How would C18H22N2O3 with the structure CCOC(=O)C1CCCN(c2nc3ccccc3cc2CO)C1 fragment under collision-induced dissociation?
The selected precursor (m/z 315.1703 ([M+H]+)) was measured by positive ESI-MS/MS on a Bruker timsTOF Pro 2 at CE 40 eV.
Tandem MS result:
115.055 5
142.065 31 C10H8N+
158.085 4 C10H10N2+
171.092 4 C11H11N2+
181.076 6 C12H9N2+
182.086 8 C12H10N2+
195.092 7 C13H11N2+
196.099 4
197.108 100 C13H13N2+
223.087 4 C14H11N2O+
223.124 24 C15H15N2+
225.139 41 C15H17N2+
241.097 16 C14H13N2O2+
251.119 43 C16H15N2O+
269.129 16 C16H17N2O2+
297.160 12 C18H21N2O2+
